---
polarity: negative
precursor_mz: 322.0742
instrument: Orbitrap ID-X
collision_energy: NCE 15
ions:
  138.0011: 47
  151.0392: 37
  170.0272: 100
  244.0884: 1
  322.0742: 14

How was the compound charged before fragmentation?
[M-H]-
MolecularFormula:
C15H17NO5S
Interpreted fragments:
170.0272 C7H8NO2S-; 151.0392 C8H7O3-; 138.0011 C6H4NOS-
In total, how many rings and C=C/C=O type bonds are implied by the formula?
8
Which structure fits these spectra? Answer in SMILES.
COC(=O)c1cc(C)sc1NC(=O)C1CC=CCC1C(=O)O
